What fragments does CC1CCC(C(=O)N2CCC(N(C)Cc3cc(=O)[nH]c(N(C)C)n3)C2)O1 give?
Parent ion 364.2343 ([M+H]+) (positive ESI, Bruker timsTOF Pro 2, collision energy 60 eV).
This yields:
{70.0657, 140}(C4H8N+) {85.0652, 758}(C5H9O+) {96.0449, 372}(C5H6NO+) {124.0878, 386}(C6H10N3+) {140.0827, 481}(C6H10N3O+) {152.0826, 140}(C7H10N3O+) {153.0899, 224} {166.0972, 164}(C8H12N3O+) {167.0929, 999}(C7H11N4O+) {191.0933, 580}(C9H11N4O+) {192.1013, 189}(C11H14NO2+) {193.1086, 140}(C9H13N4O+)
CCS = 180.1
